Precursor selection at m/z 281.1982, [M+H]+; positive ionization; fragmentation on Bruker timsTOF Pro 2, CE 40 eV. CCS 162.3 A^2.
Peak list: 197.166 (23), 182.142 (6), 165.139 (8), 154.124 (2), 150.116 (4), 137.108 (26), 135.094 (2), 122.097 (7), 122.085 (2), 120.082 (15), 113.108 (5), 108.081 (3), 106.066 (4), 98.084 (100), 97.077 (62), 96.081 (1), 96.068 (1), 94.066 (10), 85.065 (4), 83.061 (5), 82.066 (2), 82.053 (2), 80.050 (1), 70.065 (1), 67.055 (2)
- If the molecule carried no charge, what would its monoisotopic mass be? 280.1899
- What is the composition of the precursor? C14H25N4O2+
- List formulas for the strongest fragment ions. 197.166 C11H21N2O+, 137.108 C8H13N2+, 120.082 C8H10N+, 98.084 C5H10N2+, 97.077 C5H9N2+
- Can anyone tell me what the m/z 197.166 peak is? C11H21N2O+
- what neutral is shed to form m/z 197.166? C3H4N2O
- Empirical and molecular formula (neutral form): C14H24N4O2
- Degrees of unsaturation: 5
- Substructures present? methoxy; tertiary amine; piperazine
- Putative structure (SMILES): COC1(CN2CCN(C)C(c3nc(C)no3)C2)CCC1
